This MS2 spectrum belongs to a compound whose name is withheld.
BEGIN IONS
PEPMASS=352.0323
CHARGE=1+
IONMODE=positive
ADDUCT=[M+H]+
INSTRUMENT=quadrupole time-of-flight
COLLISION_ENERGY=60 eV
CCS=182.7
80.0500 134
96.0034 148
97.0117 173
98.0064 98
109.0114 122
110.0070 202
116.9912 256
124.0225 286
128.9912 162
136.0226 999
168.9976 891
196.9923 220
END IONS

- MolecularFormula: C15H11ClFN3O2S
- Assigned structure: Fc1ccc(-c2noc(-c3cnc(C4CCCO4)s3)n2)c(Cl)c1
